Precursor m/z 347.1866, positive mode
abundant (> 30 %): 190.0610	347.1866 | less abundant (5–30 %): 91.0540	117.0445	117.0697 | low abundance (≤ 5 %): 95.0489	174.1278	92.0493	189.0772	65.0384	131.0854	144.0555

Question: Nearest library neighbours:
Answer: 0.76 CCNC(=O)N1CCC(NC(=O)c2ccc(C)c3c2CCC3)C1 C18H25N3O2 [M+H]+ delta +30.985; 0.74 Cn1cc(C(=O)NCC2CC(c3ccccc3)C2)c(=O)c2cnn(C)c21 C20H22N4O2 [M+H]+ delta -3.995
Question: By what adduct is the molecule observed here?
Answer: [M+H]+
Question: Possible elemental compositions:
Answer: C21H22N4O (-0.1 ppm), C14H28F2O7 (-2.8 ppm), C10H25ClF2N8O (-4.2 ppm); 24 CHNOPSFCl formulas within 5 ppm
Question: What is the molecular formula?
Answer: C21H22N4O
Question: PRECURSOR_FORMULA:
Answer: C21H23N4O+
Question: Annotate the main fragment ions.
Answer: 117.0697 C9H9+, 95.0489 C6H7O+, 91.0540 C7H7+
Question: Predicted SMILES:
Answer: C1CC(Cc2ccccc2)CCN1C(=O)c1ncn(-c2ccccc2)n1
Question: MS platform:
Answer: Orbitrap ID-X
Question: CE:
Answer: merged NCE 20/45/60
